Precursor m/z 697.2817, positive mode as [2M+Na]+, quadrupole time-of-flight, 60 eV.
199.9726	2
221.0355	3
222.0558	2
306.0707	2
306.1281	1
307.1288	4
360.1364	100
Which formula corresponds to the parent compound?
C16H23N3O3S
Sum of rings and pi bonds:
7
Any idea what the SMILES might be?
CCC(C)(CNC(=O)c1sc(-c2c(C)noc2C)nc1C)OC
Which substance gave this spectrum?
2-(3,5-dimethyl-1,2-oxazol-4-yl)-N-(2-methoxy-2-methylbutyl)-4-methyl-1,3-thiazole-5-carboxamide
